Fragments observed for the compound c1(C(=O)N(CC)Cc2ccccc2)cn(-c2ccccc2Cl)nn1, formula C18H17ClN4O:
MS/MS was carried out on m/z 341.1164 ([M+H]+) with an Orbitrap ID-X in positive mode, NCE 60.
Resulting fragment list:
over 30%: 91.0539 [C7H7+]
5 to 30%: 130.0648 [C9H8N+],193.0884
up to 5%: 65.0383,138.0102,144.0805 [C10H10N+],180.0208,220.0756,256.0520
